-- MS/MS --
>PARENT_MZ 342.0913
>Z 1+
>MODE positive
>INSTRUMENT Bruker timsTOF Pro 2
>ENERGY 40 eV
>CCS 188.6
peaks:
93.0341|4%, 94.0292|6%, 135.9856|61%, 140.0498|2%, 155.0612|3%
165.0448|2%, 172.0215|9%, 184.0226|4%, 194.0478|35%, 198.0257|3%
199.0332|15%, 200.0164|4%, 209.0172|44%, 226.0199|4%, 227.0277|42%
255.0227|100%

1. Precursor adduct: [M+H]+
2. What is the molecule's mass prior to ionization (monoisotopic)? 341.0834
3. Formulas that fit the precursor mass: C10H15N9OS2 (-0.2 ppm), C17H15N3O3S (+1.8 ppm), C15H17F2N3S2 (+2.4 ppm), C10H20N3O6PS (+8.7 ppm); 83 CHNOPSFCl formulas within 10 ppm
4. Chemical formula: C17H15N3O3S
5. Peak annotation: 255.0227 C13H7N2O2S+; 227.0277 C12H7N2OS+; 226.0199 C12H6N2OS+; 209.0172 C12H5N2S+; 199.0332 C11H7N2S+; 172.0215 C10H6NS+; 135.9856 C6H2NOS+; 94.0292 C5H4NO+
6. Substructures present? amide, nitrile, benzene ring, morpholine, thiophene
7. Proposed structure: N#Cc1ccc(C(=O)Nc2cccc(C(=O)N3CCOCC3)c2)s1
8. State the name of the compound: 5-cyano-N-[3-(morpholine-4-carbonyl)phenyl]thiophene-2-carboxamide
